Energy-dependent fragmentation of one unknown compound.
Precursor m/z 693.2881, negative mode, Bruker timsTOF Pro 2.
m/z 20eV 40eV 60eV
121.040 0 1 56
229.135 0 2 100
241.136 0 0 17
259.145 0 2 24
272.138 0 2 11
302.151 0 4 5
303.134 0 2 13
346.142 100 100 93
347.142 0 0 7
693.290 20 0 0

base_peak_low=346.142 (C17H20N3O5-); base_peak_high=229.135 (C14H17N2O-)
Ionized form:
[2M-H]-
Can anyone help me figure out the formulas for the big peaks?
346.142 C17H20N3O5-, 303.134 C16H19N2O4-, 259.145 C15H19N2O2-, 241.136 C15H17N2O-, 229.135 C14H17N2O-, 121.040 C6H5N2O-
Predicted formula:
C17H21N3O5
Name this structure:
5-{4-[(2R,3S)-3-carbamoyloxolan-2-yl]piperidine-1-carbonyl}pyridine-2-carboxylic acid
SMILES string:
NC(=O)C1CCOC1C1CCN(C(=O)c2ccc(C(=O)O)nc2)CC1
